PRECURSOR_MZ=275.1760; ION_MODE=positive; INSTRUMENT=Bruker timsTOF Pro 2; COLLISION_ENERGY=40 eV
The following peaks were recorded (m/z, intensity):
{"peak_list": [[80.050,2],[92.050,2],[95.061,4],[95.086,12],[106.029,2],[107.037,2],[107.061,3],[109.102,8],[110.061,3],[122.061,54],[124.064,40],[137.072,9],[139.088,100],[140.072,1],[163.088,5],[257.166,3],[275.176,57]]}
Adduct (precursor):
[M+H]+
Which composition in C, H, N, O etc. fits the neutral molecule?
C16H22N2O2
Please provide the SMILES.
c1ncc(OC)cc1CNC(=O)CC1CC2CCC1C2
